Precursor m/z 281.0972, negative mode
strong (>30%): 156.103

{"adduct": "[M-H]-", "candidate_formulas": "C21H14O (0.0 ppm), C13H18N2O3S (+2.4 ppm), C9H17F2N4O2P (-4.4 ppm); 30 CHNOPSFCl formulas within 10 ppm", "formula": "C13H18N2O3S", "fragments": "156.103 C8H14NO2-", "smiles": "O=C(Cc1cscn1)NC(C(=O)O)C1CCCCC1", "instrument": "Bruker timsTOF Pro 2", "collision_energy": "40 eV", "ccs": "170.1"}
